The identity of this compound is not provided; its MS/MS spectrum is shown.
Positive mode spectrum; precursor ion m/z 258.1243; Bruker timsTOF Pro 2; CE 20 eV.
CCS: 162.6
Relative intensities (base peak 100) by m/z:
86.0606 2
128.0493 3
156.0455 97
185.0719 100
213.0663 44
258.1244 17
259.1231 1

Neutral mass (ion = [M+H]+): 258.1243 - 1.0073 = 257.1170 Da.
Candidates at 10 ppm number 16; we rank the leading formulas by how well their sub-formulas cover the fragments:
C14H15N3O2 +2.3 ppm, 100%
C7H12FN9O +8.3 ppm, 100%
C7H15N9S -0.3 ppm, 98%
C9H16ClN7 +5.6 ppm, 98%
No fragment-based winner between C14H15N3O2 and C7H12FN9O; C14H15N3O2 is assigned (+2.3 ppm, RDBE 9).
Fragment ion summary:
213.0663 C12H9N2O2+, loss of dimethylamine or ethylamine (C2H7N)
185.0719 C11H9N2O+, loss of C3H7NO
156.0455 C10H6NO+, loss of C4H10N2O
Pieces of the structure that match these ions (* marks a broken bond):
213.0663 *C(=O)CNC(=O)c1cncc2ccccc12
185.0719 *CNC(=O)c1cncc2ccccc12
156.0455 *C(=O)c1cncc2ccccc12
The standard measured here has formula C14H15N3O2 and structure CN(C)C(=O)CNC(=O)c1cncc2ccccc12.
